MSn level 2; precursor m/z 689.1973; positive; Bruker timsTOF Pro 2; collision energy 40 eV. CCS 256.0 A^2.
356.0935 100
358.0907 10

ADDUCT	[2M+Na]+
FORMULA	C17H19NO4S
PRECURSOR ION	C34H38N2NaO8S2+
FRAGMENTS	356.0935 C17H19NNaO4S+
